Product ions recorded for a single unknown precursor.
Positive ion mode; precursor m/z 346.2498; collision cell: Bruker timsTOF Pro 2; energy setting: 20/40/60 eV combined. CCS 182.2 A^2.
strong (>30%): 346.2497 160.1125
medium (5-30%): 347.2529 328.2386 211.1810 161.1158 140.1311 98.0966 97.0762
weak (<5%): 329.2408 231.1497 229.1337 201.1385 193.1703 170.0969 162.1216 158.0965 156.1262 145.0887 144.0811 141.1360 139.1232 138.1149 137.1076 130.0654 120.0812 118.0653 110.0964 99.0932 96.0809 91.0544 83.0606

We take [M+H]+, so the intact neutral weighs 346.2498 - 1.0073 = 345.2425 Da.
Considering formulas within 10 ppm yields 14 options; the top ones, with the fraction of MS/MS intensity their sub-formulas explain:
C20H31N3O2 +2.6 ppm, 84%
C13H28FN9O +7.1 ppm, 32%
C25H31N -9.1 ppm, 49%
Flag: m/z 97.0762 has no C25H31N-derived formula; C20H31N3O2 gives C5H9N2+.
Fragments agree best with C20H31N3O2, which has 7 rings plus double bonds and a +2.6 ppm error.
What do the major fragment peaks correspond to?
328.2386 C20H30N3O+, loss of water (H2O)
211.1810 C12H23N2O+, loss of C8H9NO
201.1385 C13H17N2+, loss of C7H15NO2
160.1125 C11H14N+, loss of C9H18N2O2
140.1311 C8H16N2+, loss of C12H16NO2
139.1232 C8H15N2+, loss of C12H17NO2
118.0653 C8H8N+, loss of C12H24N2O2
98.0966 C6H12N+, loss of C14H20N2O2
97.0762 C5H9N2+, loss of C15H23NO2
Fragment-to-structure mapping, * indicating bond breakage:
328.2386 *C(C)(C)CN1CCN(C2CCCN(c3ccc(C)cc3)C2=O)CC1
211.1810 *CCCC(*)N1CCN(CC(C)(C)O)CC1
140.1311 *N1CCN(CC(*)(C)C)CC1
139.1232 *N1CCN(CC(*)(C)C)CC1
The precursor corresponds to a C20H31N3O2 species with structure Cc1ccc(N2CCCC(N3CCN(CC(C)(C)O)CC3)C2=O)cc1.
